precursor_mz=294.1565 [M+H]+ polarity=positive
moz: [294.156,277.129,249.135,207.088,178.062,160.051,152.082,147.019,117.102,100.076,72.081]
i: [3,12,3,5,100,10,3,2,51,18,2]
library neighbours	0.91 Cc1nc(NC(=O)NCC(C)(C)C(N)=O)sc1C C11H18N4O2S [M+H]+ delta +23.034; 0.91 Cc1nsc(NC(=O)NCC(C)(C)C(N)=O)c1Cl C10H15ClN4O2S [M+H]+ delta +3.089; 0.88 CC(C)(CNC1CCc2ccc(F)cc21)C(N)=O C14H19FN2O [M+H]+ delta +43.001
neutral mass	293.1488
formula	C13H19N5O3
precursor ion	C13H20N5O3+
fragments	178.062 C8H8N3O2+, 117.102 C5H13N2O+, 100.076 C5H10NO+
smiles	CNC(=O)c1cccc(NC(=O)NCC(C)(C)C(N)=O)n1
instrument	Bruker timsTOF Pro 2
collision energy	20 eV
ccs	169.0
